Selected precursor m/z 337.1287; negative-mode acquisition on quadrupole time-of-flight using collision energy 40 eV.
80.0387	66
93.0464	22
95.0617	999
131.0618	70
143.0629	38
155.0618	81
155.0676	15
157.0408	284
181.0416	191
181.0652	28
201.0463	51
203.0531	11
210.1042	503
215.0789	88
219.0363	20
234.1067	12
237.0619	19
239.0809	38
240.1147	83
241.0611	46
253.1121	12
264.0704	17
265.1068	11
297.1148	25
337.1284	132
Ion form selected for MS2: [M-H]-. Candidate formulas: C16H17F3N4O (+1.6 ppm), C15H25Cl2FN2O (+9.4 ppm), C14H25ClFN2O2P (+9.9 ppm); 57 CHNOPSFCl formulas within 10 ppm. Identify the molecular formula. C16H17F3N4O. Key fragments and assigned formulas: 210.1042 C13H12N3-; 157.0408 C9H5N2O-; 95.0617 C5H7N2-. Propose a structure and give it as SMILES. CCc1cc(C(=O)Nc2cccc3c2CN(CC(F)(F)F)C3)[nH]n1.
